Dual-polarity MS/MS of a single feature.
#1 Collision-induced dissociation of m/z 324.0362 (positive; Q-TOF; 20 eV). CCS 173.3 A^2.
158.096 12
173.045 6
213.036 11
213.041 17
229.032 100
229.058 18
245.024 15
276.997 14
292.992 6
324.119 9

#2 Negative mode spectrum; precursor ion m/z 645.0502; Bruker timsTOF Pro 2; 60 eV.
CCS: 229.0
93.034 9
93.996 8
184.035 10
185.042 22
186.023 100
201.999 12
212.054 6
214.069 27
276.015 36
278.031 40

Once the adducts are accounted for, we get 323.0289 from 324.0362 as [M+H]+, 323.0287 from 645.0502 as [2M-H]-.
- Suggest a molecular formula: C14H13NO4S2
- Major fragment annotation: from the [M+H]+ precursor, 292.992 C13H9O4S2+, 276.997 C13H9O3S2+, 229.032 C13H9O2S+, 213.036 C13H9OS+
- Substance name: 2-{[4-(methylsulfamoyl)phenyl]sulfanyl}benzoic acid
- Any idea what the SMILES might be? CNS(=O)(=O)c1ccc(Sc2ccccc2C(=O)O)cc1
